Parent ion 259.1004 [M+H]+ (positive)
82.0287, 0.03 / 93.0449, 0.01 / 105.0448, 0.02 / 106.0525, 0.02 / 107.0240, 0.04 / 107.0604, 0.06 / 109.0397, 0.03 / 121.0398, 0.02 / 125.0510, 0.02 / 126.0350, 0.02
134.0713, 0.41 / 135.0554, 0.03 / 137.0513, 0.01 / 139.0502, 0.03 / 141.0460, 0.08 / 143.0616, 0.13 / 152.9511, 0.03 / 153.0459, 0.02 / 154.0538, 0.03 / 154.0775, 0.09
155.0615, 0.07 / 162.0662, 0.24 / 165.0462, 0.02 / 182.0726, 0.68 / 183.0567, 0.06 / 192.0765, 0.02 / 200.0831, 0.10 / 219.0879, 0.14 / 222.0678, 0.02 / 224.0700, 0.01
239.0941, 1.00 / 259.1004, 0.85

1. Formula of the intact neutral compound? C10H12F2N4O2
2. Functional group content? nitrile; pyrimidine
3. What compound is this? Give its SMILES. Cn1c(NCC(C)(F)F)c(C#N)c(=O)n(C)c1=O
4. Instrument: Orbitrap ID-X
5. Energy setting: NCE 30%
